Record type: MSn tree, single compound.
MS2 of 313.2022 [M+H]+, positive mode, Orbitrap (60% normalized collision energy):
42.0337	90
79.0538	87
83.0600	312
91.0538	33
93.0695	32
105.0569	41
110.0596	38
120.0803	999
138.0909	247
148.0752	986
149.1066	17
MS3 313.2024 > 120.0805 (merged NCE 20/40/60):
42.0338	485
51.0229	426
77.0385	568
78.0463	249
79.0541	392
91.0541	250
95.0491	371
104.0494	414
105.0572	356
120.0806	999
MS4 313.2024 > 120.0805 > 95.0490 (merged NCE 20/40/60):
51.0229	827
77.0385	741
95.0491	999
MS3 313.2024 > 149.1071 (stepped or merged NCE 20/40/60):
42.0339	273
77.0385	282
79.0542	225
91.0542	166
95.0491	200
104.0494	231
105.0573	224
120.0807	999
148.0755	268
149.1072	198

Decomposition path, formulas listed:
C18H25N4O+ -(C10H15N3O)-> C8H10N+
C18H25N4O+ -(C9H12N2O)-> C9H13N2+
Question: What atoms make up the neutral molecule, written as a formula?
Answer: C18H24N4O
Question: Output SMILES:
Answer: N(C)(C)c1cccc(C(=O)N2CCCCC2c2ccnn2C)c1
